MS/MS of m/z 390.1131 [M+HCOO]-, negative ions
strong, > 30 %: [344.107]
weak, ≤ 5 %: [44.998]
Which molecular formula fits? C17H19N3O3S
Elemental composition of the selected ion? C18H20N3O5S-
Ring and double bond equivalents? 10
Structure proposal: Cc1ccc(CC(=O)Nc2cccc(N3CCCS3(=O)=O)c2)cn1
Instrument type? Orbitrap ID-X
Energy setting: 15% (normalized)
